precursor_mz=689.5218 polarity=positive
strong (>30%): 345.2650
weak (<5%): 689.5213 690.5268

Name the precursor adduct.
[2M+H]+
MolecularFormula:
C20H32N4O
Formula, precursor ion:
C40H65N8O2+
What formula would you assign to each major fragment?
345.2650 C20H33N4O+
MS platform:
Bruker timsTOF Pro 2
Which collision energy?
20 eV
Collision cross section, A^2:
259.4
